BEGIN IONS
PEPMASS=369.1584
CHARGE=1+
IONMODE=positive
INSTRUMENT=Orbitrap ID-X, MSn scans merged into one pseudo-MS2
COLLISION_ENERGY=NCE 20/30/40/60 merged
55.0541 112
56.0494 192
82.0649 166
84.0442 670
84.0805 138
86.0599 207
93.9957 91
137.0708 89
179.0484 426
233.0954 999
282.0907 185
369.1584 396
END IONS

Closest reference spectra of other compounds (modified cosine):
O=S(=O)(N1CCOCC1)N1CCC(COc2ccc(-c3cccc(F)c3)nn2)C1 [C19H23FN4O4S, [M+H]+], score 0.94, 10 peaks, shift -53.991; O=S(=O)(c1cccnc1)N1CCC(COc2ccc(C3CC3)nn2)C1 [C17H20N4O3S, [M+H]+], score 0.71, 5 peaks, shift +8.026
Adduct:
[M+H]+
Chemical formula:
C16H24N4O4S
Exercise: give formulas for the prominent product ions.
233.0954 C9H17N2O3S+, 179.0484 C5H11N2O3S+, 86.0599 C4H8NO+, 84.0442 C4H6NO+, 56.0494 C3H6N+
Unsaturation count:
7
Any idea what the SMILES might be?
O=S(=O)(N1CCOCC1)N1CCC(COc2ccc(C3CC3)nn2)C1
